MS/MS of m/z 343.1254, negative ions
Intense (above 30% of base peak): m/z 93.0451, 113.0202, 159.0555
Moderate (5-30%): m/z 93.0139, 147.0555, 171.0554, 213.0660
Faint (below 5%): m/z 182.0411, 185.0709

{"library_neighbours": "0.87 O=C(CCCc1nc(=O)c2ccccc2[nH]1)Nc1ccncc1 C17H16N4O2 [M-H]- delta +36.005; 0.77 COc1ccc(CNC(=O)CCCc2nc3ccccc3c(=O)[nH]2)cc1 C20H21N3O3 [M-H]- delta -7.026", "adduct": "[M-H]-", "formula": "C19H18F2N2O2", "precursor_ion": "C19H17F2N2O2-", "fragments": "213.0660 C12H9N2O2-; 113.0202 C6H3F2-; 93.0139 C6H2F-", "instrument": "Orbitrap ID-X", "collision_energy": "NCE 60%"}
